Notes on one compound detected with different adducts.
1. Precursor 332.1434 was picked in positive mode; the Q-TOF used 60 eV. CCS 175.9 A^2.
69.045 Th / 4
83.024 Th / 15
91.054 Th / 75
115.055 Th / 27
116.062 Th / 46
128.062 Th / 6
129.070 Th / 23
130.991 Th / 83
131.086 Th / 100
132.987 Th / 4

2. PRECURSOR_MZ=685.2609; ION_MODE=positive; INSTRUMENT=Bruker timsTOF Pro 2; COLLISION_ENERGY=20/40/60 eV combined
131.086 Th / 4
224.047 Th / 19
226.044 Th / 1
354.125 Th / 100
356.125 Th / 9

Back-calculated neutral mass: 331.1361 from 332.1434 as [M+H]+, 331.1358 from 685.2609 as [2M+Na]+.
formula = C17H21N3O2S
fragments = from the [2M+Na]+ precursor, 354.125 C17H21N3NaO2S+; 224.047 C7H11N3NaO2S+; 131.086 C10H11+
smiles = Cc1ccc2c(c1)CCC2NS(=O)(=O)c1cnn(C2CCC2)c1
